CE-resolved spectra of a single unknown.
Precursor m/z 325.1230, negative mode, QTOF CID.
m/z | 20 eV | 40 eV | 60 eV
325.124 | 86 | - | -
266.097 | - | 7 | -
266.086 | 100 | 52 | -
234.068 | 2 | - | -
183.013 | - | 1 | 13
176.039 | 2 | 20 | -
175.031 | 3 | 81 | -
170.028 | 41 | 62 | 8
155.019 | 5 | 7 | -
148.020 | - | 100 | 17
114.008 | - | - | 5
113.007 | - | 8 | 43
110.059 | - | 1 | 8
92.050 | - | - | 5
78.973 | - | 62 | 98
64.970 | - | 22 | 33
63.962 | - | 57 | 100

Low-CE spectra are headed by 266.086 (C13H16NO3S-); high-CE spectra are headed by 63.962 (O2S-).
1. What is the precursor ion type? [M-H]-
2. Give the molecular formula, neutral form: C15H22N2O4S
3. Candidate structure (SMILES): NC(=O)CC(NS(=O)(=O)Cc1ccccc1)C1CCOCC1
